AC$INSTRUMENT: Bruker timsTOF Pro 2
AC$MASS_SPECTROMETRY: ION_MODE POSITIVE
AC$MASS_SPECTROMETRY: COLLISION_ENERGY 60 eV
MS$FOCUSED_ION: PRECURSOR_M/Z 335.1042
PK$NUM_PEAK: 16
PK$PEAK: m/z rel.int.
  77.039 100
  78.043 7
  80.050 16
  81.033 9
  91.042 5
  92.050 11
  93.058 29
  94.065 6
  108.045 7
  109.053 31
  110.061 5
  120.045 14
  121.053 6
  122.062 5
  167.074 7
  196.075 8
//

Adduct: [M+H]+
Precursor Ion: C16H19N2O4S+
Fragments: 120.045 C7H6NO+, 109.053 C6H7NO+, 108.045 C6H6NO+, 94.065 C6H8N+, 93.058 C6H7N+, 92.050 C6H6N+, 80.050 C5H6N+, 77.039 C6H5+
Formula: C16H18N2O4S
Smiles: CCNC(=O)COc1cccc(NS(=O)(=O)c2ccccc2)c1
